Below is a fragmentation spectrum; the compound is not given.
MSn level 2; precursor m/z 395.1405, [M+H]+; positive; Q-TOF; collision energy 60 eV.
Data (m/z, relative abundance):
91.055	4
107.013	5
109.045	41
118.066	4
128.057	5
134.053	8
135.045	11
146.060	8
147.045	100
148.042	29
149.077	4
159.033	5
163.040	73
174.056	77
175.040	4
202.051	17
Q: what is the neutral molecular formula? C22H19FN2O4. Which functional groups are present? amide; benzene ring; aryl fluoride. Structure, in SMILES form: n1coc(-c2ccc3c(c2)OCCO3)c1C(=O)NC1CC(c2ccccc2F)C1.
